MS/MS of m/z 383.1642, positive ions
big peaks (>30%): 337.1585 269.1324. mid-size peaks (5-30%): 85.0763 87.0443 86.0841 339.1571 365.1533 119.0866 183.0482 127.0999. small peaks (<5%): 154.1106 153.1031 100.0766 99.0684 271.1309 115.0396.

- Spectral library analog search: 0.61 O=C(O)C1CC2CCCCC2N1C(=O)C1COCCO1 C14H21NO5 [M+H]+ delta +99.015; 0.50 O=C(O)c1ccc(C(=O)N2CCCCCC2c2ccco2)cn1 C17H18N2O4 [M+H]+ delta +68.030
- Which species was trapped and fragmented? [M+H]+
- Best-fit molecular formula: C18H26N2O5S
- Major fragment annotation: 337.1585 C17H25N2O3S+, 269.1324 C13H21N2O2S+, 85.0763 C4H9N2+
- Neutral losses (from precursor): CH2O2 (formic acid (or H2O + CO)) to 337.1585
- Enter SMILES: CC(C)c1ccc(S(=O)(=O)N2CCN(C(=O)CCCC(=O)O)CC2)cc1
- Known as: 5-oxo-5-{4-[4-(propan-2-yl)benzenesulfonyl]piperazin-1-yl}pentanoic acid
- MS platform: Bruker timsTOF Pro 2
- Collision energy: 40 eV
- CCS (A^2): 191.9
